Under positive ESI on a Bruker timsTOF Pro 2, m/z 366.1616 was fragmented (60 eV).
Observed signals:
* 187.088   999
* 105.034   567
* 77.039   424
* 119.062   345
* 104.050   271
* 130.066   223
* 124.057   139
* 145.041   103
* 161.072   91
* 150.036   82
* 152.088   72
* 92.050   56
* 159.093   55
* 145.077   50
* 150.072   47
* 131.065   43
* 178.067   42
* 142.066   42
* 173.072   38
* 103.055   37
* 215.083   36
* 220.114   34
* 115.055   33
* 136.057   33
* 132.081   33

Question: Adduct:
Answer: [M+H]+
Question: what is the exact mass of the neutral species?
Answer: 365.1540
Question: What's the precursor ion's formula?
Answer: C21H21FN3O2+
Question: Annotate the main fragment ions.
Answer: 220.114 C13H15FNO+; 215.083 C12H11N2O2+; 178.067 C10H9FNO+; 152.088 C9H11FN+; 150.072 C9H9FN+; 150.036 C8H5FNO+; 136.057 C8H7FN+; 124.057 C7H7FN+
Question: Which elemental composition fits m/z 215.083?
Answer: C12H11N2O2+
Question: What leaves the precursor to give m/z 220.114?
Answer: C8H6N2O
Question: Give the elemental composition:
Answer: C21H20FN3O2
Question: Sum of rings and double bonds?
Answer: 13
Question: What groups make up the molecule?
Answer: amide, benzene ring, aryl fluoride
Question: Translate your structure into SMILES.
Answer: O=C(CCCc1nnc(-c2ccccc2)o1)N1CCCc2cccc(F)c21
